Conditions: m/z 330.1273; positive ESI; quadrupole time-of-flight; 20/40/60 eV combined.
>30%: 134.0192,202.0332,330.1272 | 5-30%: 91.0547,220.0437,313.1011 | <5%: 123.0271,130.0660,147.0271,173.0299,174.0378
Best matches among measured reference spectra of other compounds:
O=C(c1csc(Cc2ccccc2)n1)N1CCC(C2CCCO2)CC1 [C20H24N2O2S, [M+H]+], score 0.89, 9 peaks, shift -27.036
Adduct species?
[M+H]+
Which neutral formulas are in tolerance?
C15H13F2N7 (-0.1 ppm), C17H19N3O2S (+0.7 ppm), C10H19N9S2 (-1.4 ppm); 53 CHNOPSFCl formulas within 10 ppm
What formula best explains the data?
C17H19N3O2S
Interpreted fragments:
313.1011 C17H17N2O2S+, 220.0437 C11H10NO2S+, 202.0332 C11H8NOS+, 174.0378 C10H8NS+, 173.0299 C10H7NS+, 91.0547 C7H7+
Connectivity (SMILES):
CC1CN(C(=O)c2csc(Cc3ccccc3)n2)CC1C(N)=O
